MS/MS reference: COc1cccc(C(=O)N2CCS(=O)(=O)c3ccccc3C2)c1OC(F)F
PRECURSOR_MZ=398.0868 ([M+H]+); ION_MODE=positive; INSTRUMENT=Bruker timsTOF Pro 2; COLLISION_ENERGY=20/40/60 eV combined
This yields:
MZ,relative abundance
378.0812,1.00
201.0364,0.88
228.0494,0.62
151.0397,0.30
138.0118,0.12
119.0129,0.11
224.0726,0.11
110.0169,0.08
153.0354,0.07
95.0291,0.06
155.0177,0.04
123.0239,0.04
74.0408,0.03
105.0349,0.03
177.0553,0.03
97.0453,0.03
CCS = 180.9
